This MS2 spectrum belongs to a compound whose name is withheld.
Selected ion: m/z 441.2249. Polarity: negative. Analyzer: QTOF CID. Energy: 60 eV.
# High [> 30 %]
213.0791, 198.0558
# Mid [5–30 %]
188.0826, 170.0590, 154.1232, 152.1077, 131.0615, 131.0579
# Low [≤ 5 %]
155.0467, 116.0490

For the [M+HCOO]- case the neutral comes to 441.2249 - 44.9982 = 396.2267 Da.
formula_candidates=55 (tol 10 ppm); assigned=C21H28N6O2; error=-1.7 ppm; rdbe=11
Annotated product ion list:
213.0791 C11H9N4O-, loss of C11H20N2O3
154.1232 C9H16NO-, loss of C13H13N5O3
152.1077 C9H14NO-, loss of C13H15N5O3
Substructure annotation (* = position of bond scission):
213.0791 *c1nnc2n(C)c(=O)c3cc(C)ccc3n12
154.1232 *C1(C(=O)NCC)CCCCC1
152.1077 *C1(C(=O)NCC)CCCCC1
Output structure CCNC(=O)C1(NCc2nnc3n(C)c(=O)c4cc(C)ccc4n23)CCCCC1, formula C21H28N6O2.
